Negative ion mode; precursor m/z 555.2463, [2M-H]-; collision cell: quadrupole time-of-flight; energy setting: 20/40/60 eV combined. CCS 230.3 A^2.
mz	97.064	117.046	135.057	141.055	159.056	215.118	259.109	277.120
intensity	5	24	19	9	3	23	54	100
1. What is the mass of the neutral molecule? 278.1267
2. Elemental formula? C14H18N2O4
3. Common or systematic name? 4-[(2-carbamoylphenyl)carbamoyl]-3,3-dimethylbutanoic acid
4. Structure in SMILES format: CC(C)(CC(=O)O)CC(=O)Nc1ccccc1C(N)=O
